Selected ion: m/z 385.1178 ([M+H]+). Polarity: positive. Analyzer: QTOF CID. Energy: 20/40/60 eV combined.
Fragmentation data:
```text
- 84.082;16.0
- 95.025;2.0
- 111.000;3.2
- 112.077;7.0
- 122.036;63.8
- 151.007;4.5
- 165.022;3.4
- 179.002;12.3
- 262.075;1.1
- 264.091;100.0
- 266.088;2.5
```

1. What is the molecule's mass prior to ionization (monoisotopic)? 384.1102
2. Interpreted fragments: 264.091 C13H15ClN3O+; 179.002 C8H4ClN2O+; 84.082 C5H10N+
3. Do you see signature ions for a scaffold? 84.082 = tetrahydropyridinium (piperidine type)
4. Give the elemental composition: C18H17ClN6O2
5. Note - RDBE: 13
6. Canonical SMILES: O=C(Nc1ccncn1)N1CCCC(c2nc(-c3ccc(Cl)cc3)no2)C1
